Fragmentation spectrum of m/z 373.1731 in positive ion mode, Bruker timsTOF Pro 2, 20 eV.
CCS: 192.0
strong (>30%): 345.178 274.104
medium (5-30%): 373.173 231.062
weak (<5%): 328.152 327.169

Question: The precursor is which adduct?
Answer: [M+H]+
Question: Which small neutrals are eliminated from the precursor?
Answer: CO (carbon monoxide) to 345.178
Question: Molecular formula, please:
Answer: C21H22F2N2O2
Question: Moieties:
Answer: amide, lactam, benzene ring, piperazine, aryl fluoride
Question: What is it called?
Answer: 4-{2,4'-difluoro-2'-methyl-[1,1'-biphenyl]-4-carbonyl}-3-(propan-2-yl)piperazin-2-one
Question: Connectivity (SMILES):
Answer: Cc1cc(F)ccc1-c1ccc(C(=O)N2CCNC(=O)C2C(C)C)cc1F
